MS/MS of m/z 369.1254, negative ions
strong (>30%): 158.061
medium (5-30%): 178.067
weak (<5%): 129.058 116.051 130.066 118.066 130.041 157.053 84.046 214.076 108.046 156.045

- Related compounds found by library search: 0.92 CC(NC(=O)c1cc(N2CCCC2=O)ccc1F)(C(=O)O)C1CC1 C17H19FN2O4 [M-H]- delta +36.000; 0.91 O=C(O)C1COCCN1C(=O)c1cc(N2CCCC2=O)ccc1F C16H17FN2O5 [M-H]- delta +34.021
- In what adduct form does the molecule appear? [M-H]-
- Formula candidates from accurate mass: C20H19FN2O4 (-0.6 ppm), C9H21F3N4O8 (+4.1 ppm), C10H18ClF3N10 (-8.0 ppm), C16H25ClF2O5 (-8.6 ppm); 105 CHNOPSFCl formulas within 10 ppm
- Which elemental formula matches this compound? C20H19FN2O4
- Product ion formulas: 178.067 C10H9FNO-, 158.061 C10H8NO-, 130.066 C9H8N-, 116.051 C8H6N-
- Structural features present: carboxylic acid, amide, lactam, benzene ring, aryl fluoride
- Molecular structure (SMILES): O=C(NC(Cc1ccccc1)C(=O)O)c1cc(N2CCCC2=O)ccc1F
- Instrument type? Bruker timsTOF Pro 2
- Collision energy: 60 eV
- CCS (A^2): 189.5
